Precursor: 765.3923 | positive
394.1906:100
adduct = [2M+Na]+
formula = C21H26FN3O2
precursor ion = C42H52F2N6NaO4+
fragments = 394.1906 C21H26FN3NaO2+
instrument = Bruker timsTOF Pro 2
collision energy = stepped 20/40/60 eV
ccs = 268.3
